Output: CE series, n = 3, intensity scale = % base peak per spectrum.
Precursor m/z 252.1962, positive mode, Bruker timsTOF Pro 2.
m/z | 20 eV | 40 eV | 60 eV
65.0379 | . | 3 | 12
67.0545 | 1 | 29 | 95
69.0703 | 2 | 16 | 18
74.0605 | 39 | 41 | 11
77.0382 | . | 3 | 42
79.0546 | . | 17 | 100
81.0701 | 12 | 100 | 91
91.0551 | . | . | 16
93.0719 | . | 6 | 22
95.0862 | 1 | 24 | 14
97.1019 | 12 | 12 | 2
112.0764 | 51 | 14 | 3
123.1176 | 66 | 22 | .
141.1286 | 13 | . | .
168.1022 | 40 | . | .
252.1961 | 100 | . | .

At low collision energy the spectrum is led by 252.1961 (C15H26NO2+); at high energy, 79.0546 (C6H7+) takes over.
ADDUCT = [M+H]+
FRAGMENTS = 168.1022 C9H14NO2+, 141.1286 C9H17O+, 123.1176 C9H15+, 112.0764 C6H10NO+, 97.1019 C7H13+, 95.0862 C7H11+, 81.0701 C6H9+, 79.0546 C6H7+
FORMULA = C15H25NO2
SMILES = N(C(=O)C1CC=CC1)C1CCOC(C(C)(C)C)C1
NAME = N-(2-tert-butyloxan-4-yl)cyclopent-3-ene-1-carboxamide
